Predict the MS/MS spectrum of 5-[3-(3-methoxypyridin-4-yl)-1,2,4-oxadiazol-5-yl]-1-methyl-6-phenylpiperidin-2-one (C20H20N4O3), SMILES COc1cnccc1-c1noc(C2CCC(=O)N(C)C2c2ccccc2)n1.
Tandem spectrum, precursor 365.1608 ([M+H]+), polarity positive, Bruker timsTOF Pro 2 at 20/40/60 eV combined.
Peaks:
mz,intensity
93.0454,3
100.0762,2
103.0548,2
117.0704,3
120.0448,13
121.0405,12
131.0498,5
135.0530,9
136.0513,7
150.0667,5
151.0506,26
162.0303,18
204.0773,25
224.0829,2
266.0929,4
365.1615,100
CCS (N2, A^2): 193.7
